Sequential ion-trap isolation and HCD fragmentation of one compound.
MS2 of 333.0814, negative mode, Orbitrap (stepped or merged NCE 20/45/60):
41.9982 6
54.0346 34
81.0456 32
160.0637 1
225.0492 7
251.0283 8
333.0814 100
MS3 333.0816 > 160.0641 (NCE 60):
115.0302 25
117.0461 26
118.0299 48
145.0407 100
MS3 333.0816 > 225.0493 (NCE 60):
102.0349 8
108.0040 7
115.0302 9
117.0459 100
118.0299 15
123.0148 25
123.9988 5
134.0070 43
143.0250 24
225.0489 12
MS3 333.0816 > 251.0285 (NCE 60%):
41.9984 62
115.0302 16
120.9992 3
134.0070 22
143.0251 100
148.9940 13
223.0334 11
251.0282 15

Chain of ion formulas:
C18H13N4OS- -(C5H4N2O)-> C13H9N2S-
C18H13N4OS- -(C4H6N2)-> C14H7N2OS-
- What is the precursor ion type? [M-H]-
- Assigned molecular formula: C18H14N4OS
- Inferred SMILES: Cn1nccc1C(=O)Nc1ccc(-c2nc3ccccc3s2)cc1
